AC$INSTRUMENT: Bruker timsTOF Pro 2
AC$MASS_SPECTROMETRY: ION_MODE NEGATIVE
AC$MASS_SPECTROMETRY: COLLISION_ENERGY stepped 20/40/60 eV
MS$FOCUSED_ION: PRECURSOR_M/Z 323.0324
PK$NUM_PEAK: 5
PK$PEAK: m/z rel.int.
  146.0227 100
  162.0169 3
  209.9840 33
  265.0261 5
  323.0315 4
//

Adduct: [M-H]-
Formula: C11H11F3N2O4S
Smiles: C=CCN(CC(=O)O)S(=O)(=O)c1cccnc1C(F)(F)F
Name: 2-[N-(prop-2-en-1-yl)-2-(trifluoromethyl)pyridine-3-sulfonamido]acetic acid
